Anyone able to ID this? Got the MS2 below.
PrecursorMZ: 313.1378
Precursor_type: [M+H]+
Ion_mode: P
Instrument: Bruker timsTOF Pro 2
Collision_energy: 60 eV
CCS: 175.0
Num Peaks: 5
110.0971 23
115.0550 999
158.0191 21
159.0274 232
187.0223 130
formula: C18H20N2OS
smiles: O=C(NC1CCN(C2CC2)C1)c1cscc1-c1ccccc1
name: N-(1-cyclopropylpyrrolidin-3-yl)-4-phenylthiophene-3-carboxamide
